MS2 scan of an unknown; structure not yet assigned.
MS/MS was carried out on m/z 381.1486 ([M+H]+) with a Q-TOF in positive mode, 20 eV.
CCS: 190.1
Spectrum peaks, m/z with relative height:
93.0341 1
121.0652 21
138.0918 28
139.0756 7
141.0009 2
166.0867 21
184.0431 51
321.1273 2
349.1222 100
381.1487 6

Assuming [M+H]+, subtracting the adduct gives 381.1486 - 1.0073 = 380.1413 Da for the neutral.
There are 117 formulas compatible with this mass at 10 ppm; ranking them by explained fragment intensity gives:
C11H24N8O3S2 +0.1 ppm, 99%
C16H18F2N6O3 +1.3 ppm, 99%
C18H24N2O5S +1.9 ppm, 99%
C16H26F2N2O2S2 +2.5 ppm, 99%
C20H21N4O2P +2.9 ppm, 77%
Product-ion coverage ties C18H24N2O5S with C11H24N8O3S2; formula assigned as C18H24N2O5S (+1.9 ppm, RDBE 8).
Breaking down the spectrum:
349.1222 C17H21N2O4S+, loss of methanol (CH4O)
184.0431 C8H10NO2S+, loss of C10H15NO3
166.0867 C9H12NO2+, loss of C9H13NO3S
138.0918 C8H12NO+, loss of C10H13NO4S
121.0652 C8H9O+, loss of C10H16N2O4S
Q: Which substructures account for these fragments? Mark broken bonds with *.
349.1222 *C(=O)C1C2CCC(C2)C1NC(=O)C(C)NS(=O)(=O)c1ccccc1
184.0431 *C(C)NS(=O)(=O)c1ccccc1
166.0867 *NC1C2CCC(C2)C1C(=O)OC
121.0652 *C(=O)C1C2CCC(C2)C1*
These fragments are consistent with methyl (1RS,2SR,3RS,4SR)-3-[(2S)-2-benzenesulfonamidopropanamido]bicyclo[2.2.1]heptane-2-carboxylate, C18H24N2O5S (COC(=O)C1C2CCC(C2)C1NC(=O)C(C)NS(=O)(=O)c1ccccc1).
